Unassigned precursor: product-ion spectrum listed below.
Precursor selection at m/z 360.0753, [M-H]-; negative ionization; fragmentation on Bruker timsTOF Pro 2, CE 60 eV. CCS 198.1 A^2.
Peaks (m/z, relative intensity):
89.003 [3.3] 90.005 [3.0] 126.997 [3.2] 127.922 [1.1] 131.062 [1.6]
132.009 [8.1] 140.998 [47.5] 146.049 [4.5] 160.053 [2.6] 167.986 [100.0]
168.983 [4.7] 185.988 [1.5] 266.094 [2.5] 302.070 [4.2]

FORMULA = C17H16ClN3O4
SMILES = O=C(O)COc1ccc(NC(=O)C2CCc3ncncc3C2)cc1Cl
